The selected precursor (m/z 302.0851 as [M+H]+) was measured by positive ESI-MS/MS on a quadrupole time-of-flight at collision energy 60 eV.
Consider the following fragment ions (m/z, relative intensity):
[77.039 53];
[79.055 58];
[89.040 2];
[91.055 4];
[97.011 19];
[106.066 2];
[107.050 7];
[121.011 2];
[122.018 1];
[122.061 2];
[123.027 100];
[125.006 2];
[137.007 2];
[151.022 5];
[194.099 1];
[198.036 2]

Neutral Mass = 301.0773
Precursor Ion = C16H16NO3S+
Diagnostic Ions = 77.039 = phenyl
Formula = C16H15NO3S
Rdbe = 10
Smiles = Cc1ccc(C(=O)O)cc1NC(=O)c1sccc1C1CC1
